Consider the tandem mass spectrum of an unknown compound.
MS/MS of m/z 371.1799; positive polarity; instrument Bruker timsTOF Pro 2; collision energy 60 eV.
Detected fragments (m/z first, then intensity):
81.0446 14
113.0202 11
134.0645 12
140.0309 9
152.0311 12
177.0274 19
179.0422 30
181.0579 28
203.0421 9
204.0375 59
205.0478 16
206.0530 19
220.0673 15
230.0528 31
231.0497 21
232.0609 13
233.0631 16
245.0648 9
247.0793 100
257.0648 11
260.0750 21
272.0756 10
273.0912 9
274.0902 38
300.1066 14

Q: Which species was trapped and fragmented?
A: [M+H]+
Q: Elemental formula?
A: C19H20F2N6
Q: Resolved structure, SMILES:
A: C=C(C)CN1CCN(c2ncnc3c2cnn3-c2ccc(F)c(F)c2)CC1
